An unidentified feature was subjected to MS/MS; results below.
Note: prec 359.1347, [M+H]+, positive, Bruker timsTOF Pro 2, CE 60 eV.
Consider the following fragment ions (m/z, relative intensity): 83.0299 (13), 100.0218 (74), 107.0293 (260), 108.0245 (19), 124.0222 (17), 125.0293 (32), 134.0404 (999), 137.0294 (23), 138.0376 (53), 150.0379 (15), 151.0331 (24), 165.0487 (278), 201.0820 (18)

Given [M+H]+, one obtains M = 359.1347 - 1.0073 = 358.1274 Da.
Q: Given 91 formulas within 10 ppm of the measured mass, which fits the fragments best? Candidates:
C15H20F2N4O2S -0.2 ppm, 100%
C18H19FN4OS +3.0 ppm, 100%
C16H21F2N2O3P +4.6 ppm, 100%
Although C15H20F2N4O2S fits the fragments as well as C18H19FN4OS does, the formula is C18H19FN4OS (+3.0 ppm, RDBE 11).
Going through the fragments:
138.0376 C7H8NS+, loss of C11H12FN3O
134.0404 C8H5FN+, loss of C10H15N3OS
107.0293 C7H4F+, loss of C11H16N4OS
100.0218 C4H6NS+, loss of C14H14FN3O
Substructures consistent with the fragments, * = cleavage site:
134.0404 *Cc1ccc(C#N)cc1F
107.0293 *Cc1ccc(*)cc1F
100.0218 *c1nc(C)cs1
The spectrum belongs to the C18H19FN4OS compound CC(=O)NC1(c2nc(C)cs2)CCN(Cc2ccc(C#N)cc2F)C1.
